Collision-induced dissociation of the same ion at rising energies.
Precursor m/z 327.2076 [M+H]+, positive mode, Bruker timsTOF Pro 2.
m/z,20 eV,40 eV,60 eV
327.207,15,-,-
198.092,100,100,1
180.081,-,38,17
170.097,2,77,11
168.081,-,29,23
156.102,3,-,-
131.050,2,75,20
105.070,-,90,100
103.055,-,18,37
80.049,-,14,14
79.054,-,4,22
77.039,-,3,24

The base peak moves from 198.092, C13H12NO+, at the lowest energy to 105.070, C8H9+, at the highest.
Q: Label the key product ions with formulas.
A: 198.092 C13H12NO+; 180.081 C13H10N+; 170.097 C12H12N+; 168.081 C12H10N+; 105.070 C8H9+; 103.055 C8H7+; 80.049 C5H6N+; 79.054 C6H7+
Q: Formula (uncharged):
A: C20H26N2O2
Q: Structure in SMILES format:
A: CCOC1CCN(C(=O)c2cccn2CCc2ccccc2)CC1
